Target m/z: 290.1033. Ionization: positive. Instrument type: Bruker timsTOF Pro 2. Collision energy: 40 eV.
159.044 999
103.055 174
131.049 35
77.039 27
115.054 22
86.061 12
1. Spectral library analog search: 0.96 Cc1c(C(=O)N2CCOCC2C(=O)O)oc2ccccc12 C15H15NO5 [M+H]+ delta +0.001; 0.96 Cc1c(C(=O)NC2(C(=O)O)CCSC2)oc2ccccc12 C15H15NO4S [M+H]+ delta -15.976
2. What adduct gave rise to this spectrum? [M+H]+
3. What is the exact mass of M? 289.0950
4. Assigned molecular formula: C15H15NO5
5. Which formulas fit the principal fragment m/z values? 159.044 C10H7O2+; 131.049 C9H7O+; 103.055 C8H7+
6. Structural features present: carboxylic acid, amide, benzene ring, morpholine, furan
7. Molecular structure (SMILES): Cc1c(C(=O)N2CCOC(C(=O)O)C2)oc2ccccc12
